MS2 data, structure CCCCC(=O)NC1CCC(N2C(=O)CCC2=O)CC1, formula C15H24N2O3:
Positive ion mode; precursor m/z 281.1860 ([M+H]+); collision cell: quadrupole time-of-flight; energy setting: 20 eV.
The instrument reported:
	281.186 (24.7) "C15H25N2O3+"
	197.129 (100.0) "C10H17N2O2+"
	180.102 (16.3) "C10H14NO2+"
	102.092 (3.6) "C5H12NO+"
	100.039 (8.5) "C4H6NO2+"
	85.065 (2.3) "C5H9O+"
